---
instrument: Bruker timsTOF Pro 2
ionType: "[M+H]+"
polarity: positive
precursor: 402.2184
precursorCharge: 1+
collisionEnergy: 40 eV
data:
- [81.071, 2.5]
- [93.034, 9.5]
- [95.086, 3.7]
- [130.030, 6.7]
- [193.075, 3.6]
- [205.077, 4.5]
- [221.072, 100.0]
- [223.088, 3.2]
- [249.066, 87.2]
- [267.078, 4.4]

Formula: C25H27N3O2
Smiles: c12ccccc1c(=O)n(-c1ccccc1)nc2C(=O)N1CCCC1CC1CCCC1
